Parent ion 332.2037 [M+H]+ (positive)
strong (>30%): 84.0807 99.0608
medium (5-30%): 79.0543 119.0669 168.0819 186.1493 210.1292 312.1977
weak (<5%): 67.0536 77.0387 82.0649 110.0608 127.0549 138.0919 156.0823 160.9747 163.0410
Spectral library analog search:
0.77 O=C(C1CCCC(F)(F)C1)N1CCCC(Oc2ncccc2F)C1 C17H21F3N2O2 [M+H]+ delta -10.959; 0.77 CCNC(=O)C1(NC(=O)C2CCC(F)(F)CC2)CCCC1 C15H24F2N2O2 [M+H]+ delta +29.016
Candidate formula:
C17H27F2NO3
Annotate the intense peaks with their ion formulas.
312.1977 C17H27FNO3+, 210.1292 C12H17FNO+, 168.0819 C9H11FNO+, 99.0608 C6H8F+, 84.0807 C5H10N+
From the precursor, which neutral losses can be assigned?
FH (hydrogen fluoride) to 312.1977
Elucidated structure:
N1(C(=O)C2CCC(F)(F)CC2)CCC(OCC2CCOC2)CC1
Instrument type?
Bruker timsTOF Pro 2
Collision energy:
40 eV
Collision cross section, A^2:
174.5
